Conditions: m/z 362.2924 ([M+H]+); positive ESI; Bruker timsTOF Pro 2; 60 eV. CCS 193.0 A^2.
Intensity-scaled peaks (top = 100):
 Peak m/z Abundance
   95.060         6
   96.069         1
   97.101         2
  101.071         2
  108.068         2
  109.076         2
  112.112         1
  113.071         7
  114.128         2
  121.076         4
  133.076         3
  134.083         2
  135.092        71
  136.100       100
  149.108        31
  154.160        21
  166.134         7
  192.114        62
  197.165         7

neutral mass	361.2842
precursor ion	C20H36N5O+
fragments	192.114 C10H14N3O+; 136.100 C8H12N2+; 135.092 C8H11N2+
formula	C20H35N5O
rdbe	6
groups	tertiary amine; urea; piperidine; imidazole
smiles	Cc1cn2c(n1)C(CNC(=O)NC(C)CN1CC(C)CC(C)C1)CCC2
